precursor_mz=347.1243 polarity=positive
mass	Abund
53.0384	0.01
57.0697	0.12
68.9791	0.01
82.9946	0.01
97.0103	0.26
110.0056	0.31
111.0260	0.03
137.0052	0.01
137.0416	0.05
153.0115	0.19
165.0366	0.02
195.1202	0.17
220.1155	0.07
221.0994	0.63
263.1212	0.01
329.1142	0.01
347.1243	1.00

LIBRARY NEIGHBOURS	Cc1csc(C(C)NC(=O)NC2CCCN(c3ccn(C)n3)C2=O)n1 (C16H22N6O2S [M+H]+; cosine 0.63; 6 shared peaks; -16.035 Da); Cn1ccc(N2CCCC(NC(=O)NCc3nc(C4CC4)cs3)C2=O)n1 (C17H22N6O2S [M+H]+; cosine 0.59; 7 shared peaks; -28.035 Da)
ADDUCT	[M+H]+
FORMULA	C18H22N2OS2
FRAGMENTS	221.0994 C13H17OS+, 220.1155 C13H18NS+, 195.1202 C12H19S+, 153.0115 C6H5N2OS+, 137.0416 C8H9S+, 110.0056 C5H4NS+, 97.0103 C5H5S+, 57.0697 C4H9+
DIAGNOSTIC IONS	57.0697 = butyl cation
SMILES	CC(C)(C)C1CCc2c(C(=O)NN=Cc3cccs3)csc2C1
INSTRUMENT	Orbitrap ID-X
COLLISION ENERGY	merged NCE 20/45/60
